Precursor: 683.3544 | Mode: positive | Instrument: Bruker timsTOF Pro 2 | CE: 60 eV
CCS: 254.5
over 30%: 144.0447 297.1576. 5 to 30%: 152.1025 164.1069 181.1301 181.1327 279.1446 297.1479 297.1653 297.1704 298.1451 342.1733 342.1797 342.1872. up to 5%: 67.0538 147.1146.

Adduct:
[2M+H]+
Molecule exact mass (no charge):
341.1739
Deduce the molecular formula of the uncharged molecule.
C19H23N3O3
Write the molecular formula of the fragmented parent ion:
C38H47N6O6+
Which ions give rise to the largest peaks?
342.1797 C19H24N3O3+, 164.1069 C10H14NO+, 144.0447 C9H6NO+
Identify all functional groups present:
amide; nitrile; benzene ring; piperidine
2D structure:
Cc1cc(C#N)ccc1C(=O)N1CCC(C2CCC(C(N)=O)O2)CC1
